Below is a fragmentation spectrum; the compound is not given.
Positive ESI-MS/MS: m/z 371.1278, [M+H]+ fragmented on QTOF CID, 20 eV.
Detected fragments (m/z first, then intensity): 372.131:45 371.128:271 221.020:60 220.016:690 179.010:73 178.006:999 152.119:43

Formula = C19H19ClN4O2
Smiles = Cc1onc(-c2ccccc2Cl)c1C(=O)Nc1cc(C2CCCC2)[nH]n1
